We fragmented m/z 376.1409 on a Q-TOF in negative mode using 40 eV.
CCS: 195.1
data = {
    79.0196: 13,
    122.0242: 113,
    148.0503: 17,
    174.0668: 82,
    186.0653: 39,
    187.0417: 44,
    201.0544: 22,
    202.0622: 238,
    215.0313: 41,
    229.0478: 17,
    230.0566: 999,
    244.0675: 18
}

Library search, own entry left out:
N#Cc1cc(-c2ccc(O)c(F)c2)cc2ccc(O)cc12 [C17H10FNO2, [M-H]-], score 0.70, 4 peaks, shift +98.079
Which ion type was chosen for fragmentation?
[M-H]-
Candidate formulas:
C12H20F5N5O3 (-1.2 ppm), C20H19N5O3 (-1.6 ppm), C19H27Cl2F2N (-1.8 ppm); 93 CHNOPSFCl formulas within 10 ppm
Based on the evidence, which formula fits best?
C20H19N5O3
Which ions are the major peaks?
230.0566 C11H8N3O3-, 202.0622 C10H8N3O2-, 186.0653 C10H8N3O-
Translate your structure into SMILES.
COc1ccc(NC(=O)c2cnn(C)c2)cc1OCc1cn2ccccc2n1
Substance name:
N-[3-({imidazo[1,2-a]pyridin-2-yl}methoxy)-4-methoxyphenyl]-1-methyl-1H-pyrazole-4-carboxamide
